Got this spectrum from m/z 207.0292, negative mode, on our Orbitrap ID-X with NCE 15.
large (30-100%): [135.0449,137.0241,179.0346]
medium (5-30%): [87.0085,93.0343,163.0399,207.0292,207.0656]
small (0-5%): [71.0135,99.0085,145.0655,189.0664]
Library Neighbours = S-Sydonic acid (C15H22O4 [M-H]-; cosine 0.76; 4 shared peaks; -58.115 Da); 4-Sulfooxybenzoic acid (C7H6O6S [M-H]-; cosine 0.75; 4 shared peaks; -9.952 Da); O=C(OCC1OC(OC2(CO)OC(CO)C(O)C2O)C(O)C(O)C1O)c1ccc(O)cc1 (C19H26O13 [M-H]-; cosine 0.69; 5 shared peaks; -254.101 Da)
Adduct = [M-H]-
Formula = C10H8O5
Precursor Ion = C10H7O5-
Fragments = 179.0346 C9H7O4-, 137.0241 C7H5O3-, 135.0449 C8H7O2-
Class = Benzenoids > Benzene and substituted derivatives > Phenoxyacetic acid derivatives
Np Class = Shikimates and Phenylpropanoids > Phenolic acids (C6-C1) > Simple phenolic acids
Smiles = OC(=O)c1cccc(OC(=C)C(=O)O)c1
Name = 3-[(1-Carboxyvinyl)oxy]benzoic acid
